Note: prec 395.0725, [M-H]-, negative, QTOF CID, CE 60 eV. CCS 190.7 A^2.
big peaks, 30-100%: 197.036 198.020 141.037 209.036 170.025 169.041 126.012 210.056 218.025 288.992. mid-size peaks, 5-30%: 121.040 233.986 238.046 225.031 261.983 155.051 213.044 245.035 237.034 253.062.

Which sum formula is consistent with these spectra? C17H17FN2O6S
Please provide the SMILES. COc1cc(F)c(S(=O)(=O)Nc2ccc3c(c2)NC(=O)C(C)O3)cc1OC
